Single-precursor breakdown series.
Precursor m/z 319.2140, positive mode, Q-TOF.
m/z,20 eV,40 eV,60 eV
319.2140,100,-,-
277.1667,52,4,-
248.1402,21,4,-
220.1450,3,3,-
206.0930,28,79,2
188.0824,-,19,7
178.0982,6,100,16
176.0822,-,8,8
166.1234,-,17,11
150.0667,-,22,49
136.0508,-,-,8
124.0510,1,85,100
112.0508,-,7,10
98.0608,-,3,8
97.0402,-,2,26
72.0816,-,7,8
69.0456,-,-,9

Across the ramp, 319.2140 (C17H27N4O2+) is the base peak at the low end and 124.0510 (C5H6N3O+) at the high end.
adduct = [M+H]+
fragments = 277.1667 C14H21N4O2+, 248.1402 C13H18N3O2+, 206.0930 C10H12N3O2+, 188.0824 C10H10N3O+, 178.0982 C9H12N3O+, 166.1234 C10H16NO+, 150.0667 C7H8N3O+, 124.0510 C5H6N3O+
formula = C17H26N4O2
smiles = CC(C)Oc1nccnc1N1CCC(C(=O)N2CCCC2)CC1
